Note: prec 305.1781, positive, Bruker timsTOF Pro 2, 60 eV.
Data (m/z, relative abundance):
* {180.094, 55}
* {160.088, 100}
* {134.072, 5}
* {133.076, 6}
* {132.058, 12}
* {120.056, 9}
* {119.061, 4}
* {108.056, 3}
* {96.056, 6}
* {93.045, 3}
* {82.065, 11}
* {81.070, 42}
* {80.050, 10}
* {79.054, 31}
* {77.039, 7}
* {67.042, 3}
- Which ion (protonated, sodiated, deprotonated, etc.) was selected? [M+H]+
- Computed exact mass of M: 304.1699
- What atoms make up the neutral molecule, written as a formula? C16H21FN4O
- What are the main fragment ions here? 180.094 C9H11FN3+, 81.070 C6H9+, 79.054 C6H7+
- What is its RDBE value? 8
- Structure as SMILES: O=C(NCC1CC(F)CN1c1cccnn1)C1CC=CCC1
